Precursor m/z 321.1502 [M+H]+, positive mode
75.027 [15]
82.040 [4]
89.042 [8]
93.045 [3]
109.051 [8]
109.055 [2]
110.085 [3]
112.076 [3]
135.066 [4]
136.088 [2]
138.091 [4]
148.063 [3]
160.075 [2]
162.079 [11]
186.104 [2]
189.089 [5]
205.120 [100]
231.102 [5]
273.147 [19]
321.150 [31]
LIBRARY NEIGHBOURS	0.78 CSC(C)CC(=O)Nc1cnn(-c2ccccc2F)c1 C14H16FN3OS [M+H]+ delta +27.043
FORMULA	C14H20N6OS
GROUPS	amide; thioether; piperazine
SMILES	CSC(C)CC(=O)N1CCN(c2cncc3ncnn23)CC1
INSTRUMENT	Bruker timsTOF Pro 2
COLLISION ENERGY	stepped 20/40/60 eV
CCS	171.5
